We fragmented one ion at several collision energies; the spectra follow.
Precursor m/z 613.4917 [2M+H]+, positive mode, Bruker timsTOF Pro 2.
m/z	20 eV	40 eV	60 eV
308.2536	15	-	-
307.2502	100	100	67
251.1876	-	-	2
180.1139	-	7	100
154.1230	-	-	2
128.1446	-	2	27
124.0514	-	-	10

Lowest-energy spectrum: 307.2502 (C17H31N4O+) on top. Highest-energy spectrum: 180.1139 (C9H14N3O+) on top.
Fragments: 307.2502 C17H31N4O+, 180.1139 C9H14N3O+, 128.1446 C8H18N+
Formula: C17H30N4O
Smiles: Cc1c(NC(=O)N2CCCC(C)(C)CC2)cnn1CC(C)C
